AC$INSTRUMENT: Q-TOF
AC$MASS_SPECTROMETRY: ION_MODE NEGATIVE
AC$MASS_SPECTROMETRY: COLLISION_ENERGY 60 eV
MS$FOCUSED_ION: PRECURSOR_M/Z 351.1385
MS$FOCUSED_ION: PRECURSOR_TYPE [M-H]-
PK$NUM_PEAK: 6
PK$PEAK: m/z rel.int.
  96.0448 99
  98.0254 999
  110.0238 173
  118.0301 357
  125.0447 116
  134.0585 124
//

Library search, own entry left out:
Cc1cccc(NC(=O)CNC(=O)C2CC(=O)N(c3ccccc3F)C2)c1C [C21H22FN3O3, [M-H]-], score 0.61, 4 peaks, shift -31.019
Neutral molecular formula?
C17H24N2O4S
Major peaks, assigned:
118.0301 C7H4NO-; 110.0238 C5H4NO2-; 98.0254 C4H4NO2-; 96.0448 C5H6NO-
Top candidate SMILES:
O=S(C)CC(C)NC(=O)C1CC(=O)N(Cc2ccc(OC)cc2)C1
